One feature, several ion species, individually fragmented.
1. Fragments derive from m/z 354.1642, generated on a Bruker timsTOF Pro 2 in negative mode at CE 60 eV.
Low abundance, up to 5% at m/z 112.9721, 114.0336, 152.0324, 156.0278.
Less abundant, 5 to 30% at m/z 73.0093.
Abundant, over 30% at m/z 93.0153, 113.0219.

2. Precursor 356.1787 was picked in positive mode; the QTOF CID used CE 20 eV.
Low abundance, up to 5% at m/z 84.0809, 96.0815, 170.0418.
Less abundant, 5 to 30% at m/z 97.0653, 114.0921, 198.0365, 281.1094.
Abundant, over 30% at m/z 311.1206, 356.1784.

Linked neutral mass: 355.1715 from 354.1642 as [M-H]-; 355.1714 from 356.1787 as [M+H]+
Formula: C17H23F2N3O3
Fragments: from the [M+H]+ precursor, 311.1206 C15H17F2N2O3+, 281.1094 C14H15F2N2O2+, 198.0365 C9H6F2NO2+, 114.0921 C6H12NO+, 97.0653 C6H9O+
Smiles: CN(C)C1(CNC(=O)CNC(=O)c2cc(F)cc(F)c2)CCOCC1
Name: 2-[(3,5-difluorophenyl)formamido]-N-{[4-(dimethylamino)oxan-4-yl]methyl}acetamide
